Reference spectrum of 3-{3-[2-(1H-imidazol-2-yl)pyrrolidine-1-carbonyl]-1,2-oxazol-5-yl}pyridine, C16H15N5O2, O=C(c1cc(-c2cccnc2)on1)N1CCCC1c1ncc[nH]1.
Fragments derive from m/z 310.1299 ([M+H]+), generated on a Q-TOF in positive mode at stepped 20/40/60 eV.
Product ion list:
106.053; 26% [C6H6N2+],
108.068; 11% [C6H8N2+],
119.061; 11% [C7H7N2+],
121.076; 87% [C7H9N2+],
164.082; 9% [C8H10N3O+],
173.034; 14% [C9H5N2O2+],
310.130; 100% [C16H16N5O2+]
